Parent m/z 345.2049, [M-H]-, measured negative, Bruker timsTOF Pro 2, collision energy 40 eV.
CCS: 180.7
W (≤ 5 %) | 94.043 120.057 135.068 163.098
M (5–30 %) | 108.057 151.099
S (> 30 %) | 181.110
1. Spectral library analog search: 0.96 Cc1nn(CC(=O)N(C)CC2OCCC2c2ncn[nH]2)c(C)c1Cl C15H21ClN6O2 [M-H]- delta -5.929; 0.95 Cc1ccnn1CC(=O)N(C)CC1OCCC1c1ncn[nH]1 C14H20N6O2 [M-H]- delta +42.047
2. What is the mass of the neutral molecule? 346.2117
3. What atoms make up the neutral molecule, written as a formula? C17H26N6O2
4. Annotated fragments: 181.110 C8H13N4O-, 163.098 C8H11N4-, 151.099 C7H11N4-, 108.057 C5H6N3-
5. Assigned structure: c1(CC(=O)N(C)CC2OCCC2c2ncn[nH]2)c(C)nn(CC)c1C
